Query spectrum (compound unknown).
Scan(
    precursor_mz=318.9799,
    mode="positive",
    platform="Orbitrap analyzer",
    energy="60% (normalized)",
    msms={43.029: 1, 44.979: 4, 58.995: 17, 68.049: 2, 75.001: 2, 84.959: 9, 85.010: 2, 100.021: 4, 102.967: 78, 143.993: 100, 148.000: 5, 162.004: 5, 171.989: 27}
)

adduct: [M+H]+
formula: C9H10N4OS4
smiles: CSc1nnc(NC(=O)CSc2nc(C)cs2)s1
